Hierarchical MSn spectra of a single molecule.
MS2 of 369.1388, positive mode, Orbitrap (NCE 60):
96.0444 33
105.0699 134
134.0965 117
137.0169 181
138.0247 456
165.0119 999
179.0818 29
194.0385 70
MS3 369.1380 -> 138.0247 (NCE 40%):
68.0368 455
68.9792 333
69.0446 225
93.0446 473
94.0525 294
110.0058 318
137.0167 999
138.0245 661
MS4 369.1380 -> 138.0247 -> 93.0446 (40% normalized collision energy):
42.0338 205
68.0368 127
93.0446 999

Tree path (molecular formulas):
C19H21N4O2S+ -(C13H15N2O2)-> C6H6N2S+ -(CHS)-> C5H5N2+
1. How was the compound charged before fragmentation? [M+H]+
2. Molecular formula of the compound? C19H20N4O2S
3. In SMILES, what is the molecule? O=C1NCCCN(C(=O)Cc2csc3nccn23)C1Cc1ccccc1
